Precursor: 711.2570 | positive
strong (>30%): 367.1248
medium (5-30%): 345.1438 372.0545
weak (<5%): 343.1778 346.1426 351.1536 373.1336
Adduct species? [2M+Na]+. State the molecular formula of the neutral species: C16H19F3N2O3. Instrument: Bruker timsTOF Pro 2. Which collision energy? stepped 20/40/60 eV. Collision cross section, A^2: 248.4.
